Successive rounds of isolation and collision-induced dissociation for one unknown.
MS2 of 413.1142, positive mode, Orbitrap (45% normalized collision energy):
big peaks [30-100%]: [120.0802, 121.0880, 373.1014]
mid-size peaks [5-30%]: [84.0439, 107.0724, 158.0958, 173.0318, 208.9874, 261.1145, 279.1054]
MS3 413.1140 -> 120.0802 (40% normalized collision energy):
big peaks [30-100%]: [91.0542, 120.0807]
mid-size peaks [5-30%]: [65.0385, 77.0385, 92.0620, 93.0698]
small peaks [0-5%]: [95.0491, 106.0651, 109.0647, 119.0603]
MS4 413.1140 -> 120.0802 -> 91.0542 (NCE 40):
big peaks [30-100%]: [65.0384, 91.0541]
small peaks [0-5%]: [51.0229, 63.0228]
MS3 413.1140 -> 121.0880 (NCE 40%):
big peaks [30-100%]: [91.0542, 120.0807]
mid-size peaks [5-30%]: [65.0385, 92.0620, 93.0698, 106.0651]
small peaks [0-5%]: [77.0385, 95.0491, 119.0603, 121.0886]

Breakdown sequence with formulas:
C19H20F3N2O3S+ -(C11H10F3NO3S)-> C8H10N+ -(CH3N)-> C7H7+
C19H20F3N2O3S+ -(C11H9F3NO3S)-> C8H11N+
ADDUCT	[M+H]+
FORMULA	C19H19F3N2O3S
SMILES	Cc1ccc(N2CC(CNS(=O)(=O)c3cccc(C(F)(F)F)c3)CC2=O)cc1
